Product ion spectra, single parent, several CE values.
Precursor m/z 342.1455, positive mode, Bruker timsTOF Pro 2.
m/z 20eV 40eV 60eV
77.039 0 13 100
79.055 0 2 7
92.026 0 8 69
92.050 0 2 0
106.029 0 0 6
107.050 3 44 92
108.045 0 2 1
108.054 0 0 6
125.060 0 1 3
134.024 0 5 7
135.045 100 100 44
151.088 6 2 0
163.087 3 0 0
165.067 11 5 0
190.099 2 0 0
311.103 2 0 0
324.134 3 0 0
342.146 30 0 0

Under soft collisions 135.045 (C8H7O2+) leads; under hard collisions 77.039 (C6H5+) leads.
Question: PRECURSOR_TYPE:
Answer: [M+H]+
Question: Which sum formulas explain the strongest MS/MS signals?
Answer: 165.067 C8H9N2O2+; 135.045 C8H7O2+; 107.050 C7H7O+; 77.039 C6H5+
Question: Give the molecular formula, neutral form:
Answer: C18H19N3O4
Question: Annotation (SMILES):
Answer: C1(c2ocnc2C(=O)NC)C2CC1N(C(=O)c1cccc(OC)c1)C2
